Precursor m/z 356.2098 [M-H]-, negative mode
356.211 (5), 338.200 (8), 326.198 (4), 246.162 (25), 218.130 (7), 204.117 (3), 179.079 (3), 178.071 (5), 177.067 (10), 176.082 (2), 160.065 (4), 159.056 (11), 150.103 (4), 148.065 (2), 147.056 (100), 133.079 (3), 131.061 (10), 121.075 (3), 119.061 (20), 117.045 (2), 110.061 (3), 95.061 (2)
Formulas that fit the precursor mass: C19H27N5O2 (+1.7 ppm), C13H29F2N5O4 (-4.7 ppm), C14H25F2N9 (-8.5 ppm), C17H26F3N5 (+8.5 ppm), C24H27N3 (-9.6 ppm); 30 CHNOPSFCl formulas within 10 ppm. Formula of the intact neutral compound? C19H27N5O2. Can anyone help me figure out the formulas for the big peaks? 338.200 C19H24N5O-, 246.162 C14H20N3O-, 218.130 C12H16N3O-, 177.067 C9H9N2O2-, 159.056 C9H7N2O-, 147.056 C8H7N2O-, 131.061 C8H7N2-, 119.061 C7H7N2-. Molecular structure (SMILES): CCn1nccc1C1CCN(C(=O)C2CCCOC2c2ncc[nH]2)CC1. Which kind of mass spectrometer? Bruker timsTOF Pro 2. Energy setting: 40 eV. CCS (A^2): 198.1.
